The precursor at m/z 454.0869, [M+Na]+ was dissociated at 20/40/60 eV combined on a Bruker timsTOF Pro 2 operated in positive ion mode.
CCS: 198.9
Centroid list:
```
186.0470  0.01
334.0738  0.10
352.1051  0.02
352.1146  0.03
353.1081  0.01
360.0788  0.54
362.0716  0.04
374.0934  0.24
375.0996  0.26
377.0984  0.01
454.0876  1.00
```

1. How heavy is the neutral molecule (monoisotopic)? 431.0973
2. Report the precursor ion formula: C20H21N3NaO4S2+
3. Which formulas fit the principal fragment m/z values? 374.0934 C19H17N3NaO2S+; 360.0788 C18H15N3NaO2S+; 352.1146 C19H18N3O2S+
4. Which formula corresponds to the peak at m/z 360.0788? C18H15N3NaO2S+
5. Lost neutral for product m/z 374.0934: CH4O2S
6. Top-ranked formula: C20H21N3O4S2
7. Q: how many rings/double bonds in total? 12
8. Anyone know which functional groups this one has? amide; aniline nitrogen; sulfonamide; benzene ring; furan; thiazole
9. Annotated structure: CC1Cc2cc(-c3csc(CC(=O)NCc4ccco4)n3)ccc2N1S(C)(=O)=O
10. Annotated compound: N-[(furan-2-yl)methyl]-2-[4-(1-methanesulfonyl-2-methyl-2,3-dihydro-1H-indol-5-yl)-1,3-thiazol-2-yl]acetamide
